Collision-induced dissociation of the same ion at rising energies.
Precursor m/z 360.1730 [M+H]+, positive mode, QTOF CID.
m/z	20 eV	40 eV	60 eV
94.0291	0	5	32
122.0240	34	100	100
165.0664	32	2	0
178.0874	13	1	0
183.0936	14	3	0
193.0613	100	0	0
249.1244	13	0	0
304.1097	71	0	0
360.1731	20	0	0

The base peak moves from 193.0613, C9H9N2O3+, at the lowest energy to 122.0240, C6H4NO2+, at the highest.
{"fragments": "304.1097 C15H15FN3O3+, 249.1244 C13H17N2O3+, 193.0613 C9H9N2O3+, 183.0936 C9H12FN2O+, 165.0664 C8H9N2O2+, 122.0240 C6H4NO2+, 94.0291 C5H4NO+", "formula": "C19H22FN3O3", "name": "N-(4-fluorophenyl)-2-{N-methyl-1-[6-(2-methylpropoxy)pyridin-3-yl]formamido}acetamide", "smiles": "CC(C)COc1ccc(C(=O)N(C)CC(=O)Nc2ccc(F)cc2)cn1"}
